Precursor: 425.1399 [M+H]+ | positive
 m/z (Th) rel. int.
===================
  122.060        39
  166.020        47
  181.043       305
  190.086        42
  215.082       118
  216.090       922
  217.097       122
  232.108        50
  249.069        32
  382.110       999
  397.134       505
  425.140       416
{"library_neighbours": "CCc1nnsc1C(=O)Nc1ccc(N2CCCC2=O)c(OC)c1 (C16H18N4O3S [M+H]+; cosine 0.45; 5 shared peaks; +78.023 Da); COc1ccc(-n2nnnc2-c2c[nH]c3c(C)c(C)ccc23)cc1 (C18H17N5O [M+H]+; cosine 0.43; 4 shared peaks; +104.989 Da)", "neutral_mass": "424.1318", "candidate_formulas": "C20H18ClFN8 (-0.2 ppm), C20H20N6O3S (+2.0 ppm), C19H23Cl2FN6 (-4.5 ppm); 119 CHNOPSFCl formulas within 5 ppm", "formula": "C20H20N6O3S", "class": "Azoles / Triazoles", "name": "3-[1-(3,5-dimethoxyphenyl)-5-methyl-1H-1,2,3-triazol-4-yl]-N-(2-methoxyphenyl)-1,2,4-thiadiazol-5-amine", "smiles": "COc1cc(OC)cc(-n2nnc(-c3nsc(Nc4ccccc4OC)n3)c2C)c1", "instrument": "Orbitrap ID-X", "collision_energy": "NCE 20%"}
